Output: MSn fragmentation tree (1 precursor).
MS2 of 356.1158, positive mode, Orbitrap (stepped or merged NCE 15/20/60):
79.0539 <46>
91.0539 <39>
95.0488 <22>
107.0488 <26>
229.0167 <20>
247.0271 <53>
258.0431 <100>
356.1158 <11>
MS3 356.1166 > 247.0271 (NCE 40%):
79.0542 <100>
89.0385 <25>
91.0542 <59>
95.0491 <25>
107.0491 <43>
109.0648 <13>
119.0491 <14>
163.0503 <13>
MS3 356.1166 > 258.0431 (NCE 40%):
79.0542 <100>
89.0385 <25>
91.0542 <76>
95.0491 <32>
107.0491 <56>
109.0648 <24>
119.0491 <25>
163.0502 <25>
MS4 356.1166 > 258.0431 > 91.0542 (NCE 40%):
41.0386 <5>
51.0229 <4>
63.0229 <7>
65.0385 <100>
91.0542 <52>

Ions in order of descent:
C16H22NO6S+ -(C6H10O)-> C10H12NO5S+ -(C3H5NO5S)-> C7H7+
ADDUCT: [M+H]+
FORMULA: C16H21NO6S
SMILES: COc1ccc(CC(=O)O)cc1S(=O)(=O)N1CCC2(CCO2)CC1
